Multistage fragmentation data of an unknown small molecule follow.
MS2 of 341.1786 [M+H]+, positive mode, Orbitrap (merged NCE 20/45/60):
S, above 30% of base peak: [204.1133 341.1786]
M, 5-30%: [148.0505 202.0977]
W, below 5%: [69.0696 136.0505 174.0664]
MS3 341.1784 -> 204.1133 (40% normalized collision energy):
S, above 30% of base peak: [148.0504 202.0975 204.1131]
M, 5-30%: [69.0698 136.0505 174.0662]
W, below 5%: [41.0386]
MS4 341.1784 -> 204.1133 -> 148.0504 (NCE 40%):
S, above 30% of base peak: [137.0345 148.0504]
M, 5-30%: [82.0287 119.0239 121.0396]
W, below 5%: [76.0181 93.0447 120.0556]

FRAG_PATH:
C16H23F2N4O2+ -(C5H9F2NO)-> C11H14N3O+ -(C4H8)-> C7H6N3O+
1. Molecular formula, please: C16H22F2N4O2
2. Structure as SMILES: O=C(Nc1ccc(N2CCCCC2)nc1)N1CCOCC(F)(F)C1
